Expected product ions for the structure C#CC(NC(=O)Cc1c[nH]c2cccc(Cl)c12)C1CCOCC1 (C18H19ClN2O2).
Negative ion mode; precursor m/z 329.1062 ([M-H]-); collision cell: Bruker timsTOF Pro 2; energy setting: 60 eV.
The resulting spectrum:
[110.0610 30 = C6H8NO-; 114.0350 188 = C8H4N-; 121.0517 21; 141.0449 50 = C9H5N2-; 144.0450 94; 150.0121 999 = C8H5ClN-; 162.0109 101 = C9H5ClN-; 169.0412 298 = C10H5N2O-; 177.0216 52 = C9H6ClN2-; 207.0553 28 = C13H7N2O-]
